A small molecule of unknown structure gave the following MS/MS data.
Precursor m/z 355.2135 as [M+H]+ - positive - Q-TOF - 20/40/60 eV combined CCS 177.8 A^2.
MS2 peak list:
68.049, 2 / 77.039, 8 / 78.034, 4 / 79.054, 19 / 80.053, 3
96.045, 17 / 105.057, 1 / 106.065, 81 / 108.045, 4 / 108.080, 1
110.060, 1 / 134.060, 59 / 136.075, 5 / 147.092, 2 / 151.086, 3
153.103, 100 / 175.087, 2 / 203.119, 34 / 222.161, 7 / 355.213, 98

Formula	C20H26N4O2
Smiles	N1(C(=O)c2cc[nH]c2C2CC2)CCC(Oc2ccnc(CN(C)C)c2)C1
